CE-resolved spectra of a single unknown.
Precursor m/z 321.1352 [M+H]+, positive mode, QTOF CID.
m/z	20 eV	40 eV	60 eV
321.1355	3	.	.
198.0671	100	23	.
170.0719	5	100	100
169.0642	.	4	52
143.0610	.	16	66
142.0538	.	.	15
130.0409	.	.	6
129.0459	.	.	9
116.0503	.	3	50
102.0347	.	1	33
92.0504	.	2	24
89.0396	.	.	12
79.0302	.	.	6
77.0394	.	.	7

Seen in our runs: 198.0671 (C11H8N3O+) tops the low-energy scan, 170.0719 (C10H8N3+) tops the high-energy scan.
Fragments: 198.0671 C11H8N3O+; 170.0719 C10H8N3+; 116.0503 C8H6N+; 102.0347 C7H4N+; 92.0504 C6H6N+; 89.0396 C7H5+
Formula: C18H16N4O2
Smiles: COc1ccccc1NC(=O)c1cccc(Nc2cnccn2)c1
